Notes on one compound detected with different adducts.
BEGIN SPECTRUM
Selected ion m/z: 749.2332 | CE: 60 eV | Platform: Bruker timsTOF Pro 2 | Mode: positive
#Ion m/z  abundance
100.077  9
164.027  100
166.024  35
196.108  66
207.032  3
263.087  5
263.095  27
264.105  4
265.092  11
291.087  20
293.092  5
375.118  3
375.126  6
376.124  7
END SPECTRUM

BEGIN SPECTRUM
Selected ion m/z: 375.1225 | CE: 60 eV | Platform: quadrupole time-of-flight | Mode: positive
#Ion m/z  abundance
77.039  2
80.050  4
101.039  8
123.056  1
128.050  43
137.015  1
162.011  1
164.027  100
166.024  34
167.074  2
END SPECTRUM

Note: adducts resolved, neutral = 374.1130 from 749.2332 as [2M+H]+; 374.1152 from 375.1225 as [M+H]+.
Question: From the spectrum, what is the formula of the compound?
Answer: C18H19ClN4O3
Question: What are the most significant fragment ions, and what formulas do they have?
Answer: from the [2M+H]+ precursor, 263.095 C14H16ClN2O+, 207.032 C10H8ClN2O+, 196.108 C9H14N3O2+, 164.027 C9H7ClN+, 100.077 C5H10NO+
Question: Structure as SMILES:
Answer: COC1CC(c2nnc(C)o2)N(C(=O)Cn2ccc3ccc(Cl)cc32)C1
